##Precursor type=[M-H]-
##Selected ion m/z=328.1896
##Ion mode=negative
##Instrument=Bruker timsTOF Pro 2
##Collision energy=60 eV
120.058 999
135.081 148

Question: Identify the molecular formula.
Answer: C16H23N7O
Question: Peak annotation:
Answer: 120.058 C6H6N3-
Question: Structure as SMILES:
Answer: c1nnc(CNC(=O)Nc2ccc(N(CC)CC)nc2)n1C1CC1
Question: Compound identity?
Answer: 3-[(4-cyclopropyl-4H-1,2,4-triazol-3-yl)methyl]-1-[6-(diethylamino)pyridin-3-yl]urea
